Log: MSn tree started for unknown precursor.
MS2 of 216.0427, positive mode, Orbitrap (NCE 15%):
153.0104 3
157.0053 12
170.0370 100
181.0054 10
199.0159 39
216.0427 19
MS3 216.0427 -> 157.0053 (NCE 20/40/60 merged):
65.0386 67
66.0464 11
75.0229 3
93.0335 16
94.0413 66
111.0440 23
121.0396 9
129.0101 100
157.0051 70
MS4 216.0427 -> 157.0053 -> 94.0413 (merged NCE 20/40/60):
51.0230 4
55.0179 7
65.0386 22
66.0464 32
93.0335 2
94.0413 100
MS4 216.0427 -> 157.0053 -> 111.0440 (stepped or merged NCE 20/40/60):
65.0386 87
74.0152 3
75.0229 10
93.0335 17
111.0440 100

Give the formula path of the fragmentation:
C9H11ClNO3+ -(C2H5NO)-> C7H6ClO2+ -(CClO)-> C6H6O+
{"adduct": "[M+H]+", "formula": "C9H10ClNO3", "class": "Carboxylic acids and derivatives / Amino acids, peptides, and analogues", "smiles": "c1(CC(N)C(=O)O)ccc(O)c(Cl)c1", "name": "3-Chloro-L-tyrosine"}
